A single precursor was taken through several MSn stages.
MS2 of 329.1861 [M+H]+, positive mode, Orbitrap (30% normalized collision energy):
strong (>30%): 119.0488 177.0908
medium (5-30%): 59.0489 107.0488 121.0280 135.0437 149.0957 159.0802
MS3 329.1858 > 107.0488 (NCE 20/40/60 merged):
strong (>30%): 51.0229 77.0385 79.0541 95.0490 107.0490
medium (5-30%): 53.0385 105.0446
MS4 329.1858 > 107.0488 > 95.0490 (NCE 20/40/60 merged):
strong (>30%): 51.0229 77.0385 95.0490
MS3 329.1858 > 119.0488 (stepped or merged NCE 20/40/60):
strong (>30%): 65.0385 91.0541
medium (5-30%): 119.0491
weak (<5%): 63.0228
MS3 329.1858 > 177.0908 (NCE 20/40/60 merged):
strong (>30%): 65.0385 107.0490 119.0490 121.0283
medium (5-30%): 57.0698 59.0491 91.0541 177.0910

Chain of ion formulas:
C19H25N2O3+ -(C12H18N2O2)-> C7H7O+ -(C)-> C6H7O+
C19H25N2O3+ -(C11H18N2O2)-> C8H7O+
C19H25N2O3+ -(C8H12N2O)-> C11H13O2+
1. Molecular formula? C19H24N2O3
2. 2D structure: CCCCOc1ccccc1C(=O)Nc1onc2c1CC(C)CC2
